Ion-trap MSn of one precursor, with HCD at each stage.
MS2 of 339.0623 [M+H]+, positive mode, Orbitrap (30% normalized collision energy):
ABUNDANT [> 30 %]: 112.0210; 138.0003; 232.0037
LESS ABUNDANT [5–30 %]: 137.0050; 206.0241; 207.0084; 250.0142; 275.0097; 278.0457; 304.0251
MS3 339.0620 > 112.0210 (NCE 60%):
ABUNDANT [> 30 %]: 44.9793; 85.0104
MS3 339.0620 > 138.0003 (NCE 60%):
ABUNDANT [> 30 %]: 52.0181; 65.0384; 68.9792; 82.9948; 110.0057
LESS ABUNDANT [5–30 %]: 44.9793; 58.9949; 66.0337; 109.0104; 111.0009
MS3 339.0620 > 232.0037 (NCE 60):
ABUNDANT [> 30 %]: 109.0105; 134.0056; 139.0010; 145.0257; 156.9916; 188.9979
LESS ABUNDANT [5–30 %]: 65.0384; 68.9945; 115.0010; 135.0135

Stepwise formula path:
C12H14F3N2O4S+ -(C3H9NO3)-> C9H5F3NOS+
Formula	C12H13F3N2O4S
Smiles	CCOC(=O)C1C(c2cccs2)NC(=O)NC1(O)C(F)(F)F
Name	ethyl 4-hydroxy-2-oxo-6-(thiophen-2-yl)-4-(trifluoromethyl)hexahydropyrimidine-5-carboxylate
